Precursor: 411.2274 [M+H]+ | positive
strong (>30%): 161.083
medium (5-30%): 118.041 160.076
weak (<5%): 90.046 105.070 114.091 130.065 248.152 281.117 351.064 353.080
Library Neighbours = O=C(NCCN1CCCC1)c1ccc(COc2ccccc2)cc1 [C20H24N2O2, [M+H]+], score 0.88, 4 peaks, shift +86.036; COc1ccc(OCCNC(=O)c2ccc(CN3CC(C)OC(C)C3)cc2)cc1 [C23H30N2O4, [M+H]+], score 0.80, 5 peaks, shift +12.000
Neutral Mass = 410.2206
Formula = C24H30N2O4
Smiles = CC1(C)Cc2cccc(OCc3ccc(C(=O)NCCN4CCOCC4)cc3)c2O1
Instrument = Orbitrap ID-X
Collision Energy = 60% (normalized)
